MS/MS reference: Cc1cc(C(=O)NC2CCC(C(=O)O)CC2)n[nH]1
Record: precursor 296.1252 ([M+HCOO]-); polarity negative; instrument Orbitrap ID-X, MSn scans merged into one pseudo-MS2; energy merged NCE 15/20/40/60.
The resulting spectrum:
40.019/0.09 [C2H2N-]
41.998/0.45 [CNO-]
44.998/0.05 [CHO2-]
81.046/0.17 [C4H5N2-]
124.052/0.43 [C5H6N3O-]
125.061/0.08 [C7H9O2-]
142.087/0.04 [C7H12NO2-]
147.093/0.06
232.109/0.12 [C12H14N3O2-]
250.120/1.00 [C12H16N3O3-]
